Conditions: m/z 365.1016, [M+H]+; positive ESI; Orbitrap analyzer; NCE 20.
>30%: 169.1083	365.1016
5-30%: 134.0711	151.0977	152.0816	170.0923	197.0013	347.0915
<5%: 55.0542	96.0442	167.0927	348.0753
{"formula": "C14H16N6O4S", "smiles": "O=c1[nH]c2ccc(S(=O)(=O)NCc3nc(C4CCCO4)n[nH]3)cc2[nH]1"}
